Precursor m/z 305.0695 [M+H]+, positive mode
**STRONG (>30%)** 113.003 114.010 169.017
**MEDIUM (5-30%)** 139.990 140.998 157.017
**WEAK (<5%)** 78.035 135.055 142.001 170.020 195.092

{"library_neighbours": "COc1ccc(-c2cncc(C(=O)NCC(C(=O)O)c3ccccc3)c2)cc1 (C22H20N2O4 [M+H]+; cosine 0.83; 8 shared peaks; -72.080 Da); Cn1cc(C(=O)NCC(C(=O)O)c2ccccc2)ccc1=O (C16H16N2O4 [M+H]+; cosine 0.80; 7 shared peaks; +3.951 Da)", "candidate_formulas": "C15H13ClN2O3 (+2.5 ppm), C21H8N2O (-4.7 ppm), C10H19ClF2N2S2 (-7.9 ppm), C16H8N4O3 (+8.5 ppm), C12H17ClN2O3S (-8.6 ppm); 68 CHNOPSFCl formulas within 10 ppm", "formula": "C15H13ClN2O3", "precursor_ion": "C15H14ClN2O3+", "fragments": "195.092 C13H11N2+, 169.017 C7H6ClN2O+, 157.017 C6H6ClN2O+, 139.990 C6H3ClNO+, 78.035 C5H4N+", "smiles": "OC(=O)C(CNC(=O)c1ccncc1Cl)c1ccccc1", "instrument": "Bruker timsTOF Pro 2", "collision_energy": "40 eV", "ccs": "173.8"}
